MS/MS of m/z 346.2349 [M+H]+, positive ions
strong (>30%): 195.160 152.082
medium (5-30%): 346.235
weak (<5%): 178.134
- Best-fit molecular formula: C17H27N7O
- Major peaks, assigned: 195.160 C10H19N4+, 152.082 C7H10N3O+
- What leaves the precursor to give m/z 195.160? C7H9N3O
- Please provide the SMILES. N(C(=O)Nc1ccnn1CCC)C1CCCN(c2cc(C)nn2C)C1
- Instrument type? Orbitrap ID-X
- Which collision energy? 15% (normalized)
